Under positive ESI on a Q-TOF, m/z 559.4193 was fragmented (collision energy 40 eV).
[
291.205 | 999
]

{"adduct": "[2M+Na]+", "formula": "C15H28N2O2"}
